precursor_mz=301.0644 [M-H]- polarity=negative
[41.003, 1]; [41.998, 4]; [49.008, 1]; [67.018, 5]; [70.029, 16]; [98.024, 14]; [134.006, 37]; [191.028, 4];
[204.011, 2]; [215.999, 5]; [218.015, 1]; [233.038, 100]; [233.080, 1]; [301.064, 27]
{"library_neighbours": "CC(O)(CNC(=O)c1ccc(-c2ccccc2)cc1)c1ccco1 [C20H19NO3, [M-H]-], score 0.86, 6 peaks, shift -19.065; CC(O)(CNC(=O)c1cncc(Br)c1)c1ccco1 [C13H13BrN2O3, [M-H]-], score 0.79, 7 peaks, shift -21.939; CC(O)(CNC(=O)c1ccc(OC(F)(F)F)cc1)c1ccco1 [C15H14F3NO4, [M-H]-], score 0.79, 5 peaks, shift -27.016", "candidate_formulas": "C9H15N6O2PS (+0.6 ppm), C9H17Cl2FN4O2 (+1.4 ppm), C15H14N2O3S (-2.8 ppm), C15H17ClF2S (+3.0 ppm), C10H17F2O6P (-4.7 ppm); 28 CHNOPSFCl formulas within 5 ppm", "formula": "C15H14N2O3S", "fragments": "233.038 C11H9N2O2S-; 134.006 C7H4NS-; 70.029 C3H4NO-", "diagnostic_ions": "41.998 = cyanate", "smiles": "CC(O)(CNC(=O)c1ccc2ncsc2c1)c1ccco1", "instrument": "Orbitrap ID-X", "collision_energy": "stepped or merged NCE 20/30/60"}
